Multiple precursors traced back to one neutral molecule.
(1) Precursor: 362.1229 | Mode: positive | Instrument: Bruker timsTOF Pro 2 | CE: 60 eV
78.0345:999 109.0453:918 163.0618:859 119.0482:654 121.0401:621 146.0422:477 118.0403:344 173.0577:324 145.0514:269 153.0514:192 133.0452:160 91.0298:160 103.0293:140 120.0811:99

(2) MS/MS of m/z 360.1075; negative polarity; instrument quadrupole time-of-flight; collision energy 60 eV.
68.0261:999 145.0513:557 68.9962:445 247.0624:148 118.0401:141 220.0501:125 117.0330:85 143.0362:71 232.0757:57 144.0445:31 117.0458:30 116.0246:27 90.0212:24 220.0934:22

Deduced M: 361.1156 from 362.1229 as [M+H]+, 361.1148 from 360.1075 as [M-H]-.
formula	C17H14F3N5O
fragments	from the [M-H]- precursor, 145.0513 C7H5N4-, 144.0445 C9H6NO-, 143.0362 C7H3N4-, 68.9962 CF3-, 68.0261 C2H2N3-
smiles	CC(NC(=O)c1ccc(-n2cncn2)nc1)(c1ccccc1)C(F)(F)F
